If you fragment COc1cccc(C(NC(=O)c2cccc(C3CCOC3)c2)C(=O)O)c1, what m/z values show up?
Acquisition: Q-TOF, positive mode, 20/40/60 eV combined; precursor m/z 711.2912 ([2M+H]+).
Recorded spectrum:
high, over 30%: [136.0758 [C8H10NO+]	175.0759 [C11H11O2+]	356.1508 [C20H22NO5+]]
mid, 5 to 30%: [110.0740	192.1041 [C11H14NO2+]]
low, up to 5%: [190.0885 [C11H12NO2+]]
CCS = 277.6
